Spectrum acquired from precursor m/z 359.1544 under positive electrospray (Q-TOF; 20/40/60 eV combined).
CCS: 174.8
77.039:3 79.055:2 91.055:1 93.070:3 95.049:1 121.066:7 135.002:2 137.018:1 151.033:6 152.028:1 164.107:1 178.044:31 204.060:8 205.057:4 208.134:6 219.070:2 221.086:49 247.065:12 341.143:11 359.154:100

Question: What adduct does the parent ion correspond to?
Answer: [M+H]+
Question: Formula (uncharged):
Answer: C18H22N4O2S
Question: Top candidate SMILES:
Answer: O=C(CC1CC2CCC1O2)N1CCN(c2ncnc3sccc23)CC1
